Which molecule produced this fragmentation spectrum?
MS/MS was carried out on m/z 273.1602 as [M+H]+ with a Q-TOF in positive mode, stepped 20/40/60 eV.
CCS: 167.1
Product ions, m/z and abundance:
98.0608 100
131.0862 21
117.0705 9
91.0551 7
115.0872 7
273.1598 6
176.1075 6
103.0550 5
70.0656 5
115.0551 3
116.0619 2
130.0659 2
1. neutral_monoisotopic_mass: 272.1525
2. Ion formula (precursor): C16H21N2O2+
3. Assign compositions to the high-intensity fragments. 131.0862 C10H11+, 117.0705 C9H9+, 115.0872 C5H11N2O+, 98.0608 C5H8NO+, 91.0551 C7H7+
4. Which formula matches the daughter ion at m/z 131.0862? C10H11+
5. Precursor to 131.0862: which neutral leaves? C6H10N2O2
6. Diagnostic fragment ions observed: 70.0656 = pyrrolinium (proline/pyrrolidine immonium)
7. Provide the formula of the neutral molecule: C16H20N2O2
8. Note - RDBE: 8
9. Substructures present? amide, lactam, benzene ring
10. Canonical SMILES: CN1CC(NC(=O)C2(c3ccccc3)CCC2)CC1=O
11. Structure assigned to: N-(1-methyl-5-oxopyrrolidin-3-yl)-1-phenylcyclobutane-1-carboxamide
